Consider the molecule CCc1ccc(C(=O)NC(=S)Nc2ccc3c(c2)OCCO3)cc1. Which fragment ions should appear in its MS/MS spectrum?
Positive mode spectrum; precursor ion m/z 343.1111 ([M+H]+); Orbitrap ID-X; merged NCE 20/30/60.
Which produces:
79.0539: 34 / 105.0696: 7 / 107.0853: 12 / 133.0648: 74 / 133.0757: 11 / 150.0916: 100 / 152.0709: 12
